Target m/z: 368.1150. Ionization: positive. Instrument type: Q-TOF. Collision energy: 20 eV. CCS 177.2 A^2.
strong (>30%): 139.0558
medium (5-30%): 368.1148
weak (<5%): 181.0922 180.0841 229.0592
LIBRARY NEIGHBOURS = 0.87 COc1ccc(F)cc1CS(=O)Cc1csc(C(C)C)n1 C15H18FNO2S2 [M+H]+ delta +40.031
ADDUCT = [M+H]+
NEUTRAL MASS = 367.1076
FORMULA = C18H22FNO2S2
FRAGMENTS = 181.0922 C10H15NS+; 139.0558 C8H8FO+
GROUPS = methoxy, benzene ring, thiazole, aryl fluoride
SMILES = COc1ccc(CS(=O)Cc2csc(C3CCCCC3)n2)cc1F
NAME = 2-cyclohexyl-4-{[(3-fluoro-4-methoxyphenyl)methanesulfinyl]methyl}-1,3-thiazole
